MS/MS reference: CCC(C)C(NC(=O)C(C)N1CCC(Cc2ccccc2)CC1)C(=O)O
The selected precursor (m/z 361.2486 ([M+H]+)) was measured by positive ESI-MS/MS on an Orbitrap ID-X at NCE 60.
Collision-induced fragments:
strong (>30%): 202.1591
medium (5-30%): 58.0648 84.0804 91.0539 110.0961 117.0696
weak (<5%): 56.0492 72.0804 96.0805 111.1040 131.0852 145.1010
